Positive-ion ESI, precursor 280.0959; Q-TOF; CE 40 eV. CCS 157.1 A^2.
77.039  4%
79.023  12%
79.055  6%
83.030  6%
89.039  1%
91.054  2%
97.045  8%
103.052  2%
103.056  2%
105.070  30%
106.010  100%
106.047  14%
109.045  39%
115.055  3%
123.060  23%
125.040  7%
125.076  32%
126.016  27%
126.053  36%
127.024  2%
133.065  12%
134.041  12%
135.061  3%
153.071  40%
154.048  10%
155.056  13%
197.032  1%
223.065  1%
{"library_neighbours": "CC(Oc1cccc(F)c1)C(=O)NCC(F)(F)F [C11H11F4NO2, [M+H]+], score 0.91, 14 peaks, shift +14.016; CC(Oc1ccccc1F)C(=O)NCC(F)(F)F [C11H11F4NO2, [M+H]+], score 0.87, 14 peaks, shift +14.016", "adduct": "[M+H]+", "candidate_formulas": "C12H13F4NO2 (+1.4 ppm), C15H12F3NO (+5.5 ppm), C10H13N7OS (-5.8 ppm), C7H16F3N3O3S (+7.8 ppm); 31 CHNOPSFCl formulas within 10 ppm", "formula": "C12H13F4NO2", "fragments": "153.071 C9H10FO+, 109.045 C7H6F+, 106.010 C3H2F2NO+", "groups": "amide; benzene ring; trifluoromethyl; aryl fluoride", "smiles": "c1(C)ccc(F)c(OC(C)C(=O)NCC(F)(F)F)c1", "name": "2-(2-fluoro-5-methylphenoxy)-N-(2,2,2-trifluoroethyl)propanamide"}
